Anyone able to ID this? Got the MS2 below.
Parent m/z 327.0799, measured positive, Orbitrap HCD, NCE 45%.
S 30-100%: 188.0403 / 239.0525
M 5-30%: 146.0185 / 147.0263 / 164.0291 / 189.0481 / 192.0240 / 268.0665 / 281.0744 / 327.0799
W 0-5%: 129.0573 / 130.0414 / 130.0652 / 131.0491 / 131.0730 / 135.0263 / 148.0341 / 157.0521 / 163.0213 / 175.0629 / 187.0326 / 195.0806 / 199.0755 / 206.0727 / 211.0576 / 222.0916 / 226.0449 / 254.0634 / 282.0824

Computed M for [M+H]+: 327.0799 - 1.0073 = 326.0726
5 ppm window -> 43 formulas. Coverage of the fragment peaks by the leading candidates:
C8H16FN6O3PS 0.0 ppm, 100%
C17H14N2O3S +0.3 ppm, 100%
C12H15ClN6OS +3.0 ppm, 92%
C11H15N6O2PS +3.5 ppm, 98%
Candidate C17H14N2O3S preferred (+0.3 ppm, RDBE 12); candidates such as C8H16FN6O3PS achieve the same coverage only with more heteroatom kinds.
Can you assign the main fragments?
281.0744 C16H13N2OS+, loss of formic acid (or H2O + CO) (CH2O2)
268.0665 C15H12N2OS+, loss of C2H3O2
189.0481 C10H9N2S+, loss of C7H6O3
188.0403 C10H8N2S+, loss of C7H7O3
Correct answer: c1cc(Oc2ccccc2)ccc1-c1nc(N)sc1CC(=O)O with formula C17H14N2O3S
